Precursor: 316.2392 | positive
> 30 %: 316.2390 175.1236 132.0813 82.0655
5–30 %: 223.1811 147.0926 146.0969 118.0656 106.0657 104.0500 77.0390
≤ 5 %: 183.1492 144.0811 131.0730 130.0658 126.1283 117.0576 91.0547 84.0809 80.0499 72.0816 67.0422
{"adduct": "[M+H-H2O]+", "formula": "C19H31N3O2", "fragments": "175.1236 C11H15N2+, 147.0926 C9H11N2+, 146.0969 C10H12N+, 132.0813 C9H10N+, 118.0656 C8H8N+, 104.0500 C7H6N+, 82.0655 C5H8N+, 77.0390 C6H5+", "diagnostic_ions": "91.0547 = benzyl/tropylium; 84.0809 = tetrahydropyridinium (piperidine type); 77.0390 = phenyl", "smiles": "CNC(=O)COc1ccccc1CNC1CC(C)(C)NC(C)(C)C1", "instrument": "Bruker timsTOF Pro 2", "collision_energy": "stepped 20/40/60 eV", "ccs": "185.9"}
